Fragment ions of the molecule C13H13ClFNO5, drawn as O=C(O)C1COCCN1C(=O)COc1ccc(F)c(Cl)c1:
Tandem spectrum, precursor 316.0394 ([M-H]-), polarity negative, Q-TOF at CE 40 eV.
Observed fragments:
intense, over 30%: 144.9860
moderate, 5 to 30%: 109.0091 / 184.9806
faint, up to 5%: 202.9916
Collision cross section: 168.9
